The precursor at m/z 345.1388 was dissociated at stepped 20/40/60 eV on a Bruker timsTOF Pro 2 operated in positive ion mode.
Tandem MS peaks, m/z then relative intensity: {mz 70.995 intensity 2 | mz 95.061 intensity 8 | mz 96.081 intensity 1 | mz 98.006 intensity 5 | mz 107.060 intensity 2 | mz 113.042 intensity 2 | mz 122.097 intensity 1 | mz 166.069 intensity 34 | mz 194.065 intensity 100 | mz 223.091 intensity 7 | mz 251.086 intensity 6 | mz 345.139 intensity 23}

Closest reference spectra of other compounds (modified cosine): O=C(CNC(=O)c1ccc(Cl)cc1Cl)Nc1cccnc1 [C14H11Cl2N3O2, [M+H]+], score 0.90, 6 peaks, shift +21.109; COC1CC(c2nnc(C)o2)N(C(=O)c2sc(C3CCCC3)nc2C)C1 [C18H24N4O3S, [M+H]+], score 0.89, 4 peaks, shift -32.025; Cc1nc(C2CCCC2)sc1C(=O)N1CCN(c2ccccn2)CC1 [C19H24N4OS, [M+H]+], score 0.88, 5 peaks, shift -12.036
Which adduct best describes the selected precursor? [M+H]+
Proposed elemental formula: C17H20N4O2S
What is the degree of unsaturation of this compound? 10
Structure, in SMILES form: N(CC(=O)Nc1cccnc1)C(=O)c1sc(C2CCCC2)nc1C
